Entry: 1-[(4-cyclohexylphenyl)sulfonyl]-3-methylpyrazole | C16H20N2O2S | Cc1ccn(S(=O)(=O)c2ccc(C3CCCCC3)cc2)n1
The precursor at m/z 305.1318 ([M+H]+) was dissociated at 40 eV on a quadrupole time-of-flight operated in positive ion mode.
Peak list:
strong (>30%): 91.0547 [C7H7+]
medium (5-30%): 79.0544 [C6H7+] 81.0700 [C6H9+] 105.0704 [C8H9+] 115.0548 [C9H7+] 117.0704 [C9H9+] 131.0862 [C10H11+] 159.1172 [C12H15+] 187.1235
weak (<5%): 67.0545 [C5H7+] 77.0388 [C6H5+] 93.0702 129.0704 [C10H9+] 130.0771 [C10H10+] 144.0940 [C11H12+]
Collision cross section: 175.8
